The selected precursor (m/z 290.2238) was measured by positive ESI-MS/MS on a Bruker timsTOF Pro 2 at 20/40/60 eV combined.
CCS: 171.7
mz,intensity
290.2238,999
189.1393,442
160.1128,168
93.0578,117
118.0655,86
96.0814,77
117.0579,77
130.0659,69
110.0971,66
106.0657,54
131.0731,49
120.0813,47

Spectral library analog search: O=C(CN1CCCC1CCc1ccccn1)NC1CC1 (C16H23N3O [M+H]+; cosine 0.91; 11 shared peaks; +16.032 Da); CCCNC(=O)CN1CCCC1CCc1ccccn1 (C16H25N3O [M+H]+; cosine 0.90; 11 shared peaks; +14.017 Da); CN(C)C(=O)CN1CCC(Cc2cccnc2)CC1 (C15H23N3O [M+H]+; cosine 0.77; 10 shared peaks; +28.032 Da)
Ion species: [M+H]+
From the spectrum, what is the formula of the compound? C17H27N3O
What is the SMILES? CCC(C)NC(=O)CN1CCCC1CCc1ccccn1
